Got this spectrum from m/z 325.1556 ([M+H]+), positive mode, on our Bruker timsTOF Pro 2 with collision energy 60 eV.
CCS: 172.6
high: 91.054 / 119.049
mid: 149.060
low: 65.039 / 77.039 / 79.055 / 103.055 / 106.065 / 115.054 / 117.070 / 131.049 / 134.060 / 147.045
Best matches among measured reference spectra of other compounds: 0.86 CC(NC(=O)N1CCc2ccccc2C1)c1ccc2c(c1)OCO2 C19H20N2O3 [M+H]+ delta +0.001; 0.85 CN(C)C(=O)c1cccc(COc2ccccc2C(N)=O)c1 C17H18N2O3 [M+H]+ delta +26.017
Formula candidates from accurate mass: C13H26Cl2N4O (-0.1 ppm), C12H26ClN4O2P (+0.4 ppm), C16H27ClF2S (-2.1 ppm), C19H20N2O3 (+2.9 ppm); 42 CHNOPSFCl formulas within 10 ppm
Q: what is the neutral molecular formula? C19H20N2O3
What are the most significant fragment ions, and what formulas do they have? 149.060 C9H9O2+, 119.049 C8H7O+, 91.054 C7H7+, 65.039 C5H5+
What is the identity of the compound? N-[2-(1,3-dioxaindan-5-yl)ethyl]-2-phenylazetidine-1-carboxamide
Translate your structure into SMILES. O=C(NCCc1ccc2c(c1)OCO2)N1CCC1c1ccccc1
